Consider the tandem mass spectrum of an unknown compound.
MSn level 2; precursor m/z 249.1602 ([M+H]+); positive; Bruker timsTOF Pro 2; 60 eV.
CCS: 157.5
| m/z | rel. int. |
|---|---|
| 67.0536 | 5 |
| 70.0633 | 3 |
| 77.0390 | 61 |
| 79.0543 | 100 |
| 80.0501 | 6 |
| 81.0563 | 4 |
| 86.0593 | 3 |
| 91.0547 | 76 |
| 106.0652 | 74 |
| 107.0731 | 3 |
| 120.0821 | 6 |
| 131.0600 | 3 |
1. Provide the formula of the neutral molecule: C14H20N2O2
2. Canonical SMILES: CN(C(=O)C(N)c1ccccc1)C1CCOCC1
3. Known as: 2-amino-N-methyl-N-(oxan-4-yl)-2-phenylacetamide
